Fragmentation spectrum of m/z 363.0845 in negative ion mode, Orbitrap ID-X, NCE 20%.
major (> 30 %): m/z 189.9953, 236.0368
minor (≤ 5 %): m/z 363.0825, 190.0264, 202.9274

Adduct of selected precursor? [M-H]-
Formulas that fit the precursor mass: C17H12N6O4 (-0.6 ppm), C17H20N2O3S2 (+0.7 ppm), C20H16F4S (+2.5 ppm), C10H23ClFN4O3PS (+4.6 ppm); 70 CHNOPSFCl formulas within 5 ppm
Proposed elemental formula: C17H20N2O3S2
Annotated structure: CCOC(=O)c1c(-c2ccco2)csc1NC(=S)NC1CCCC1
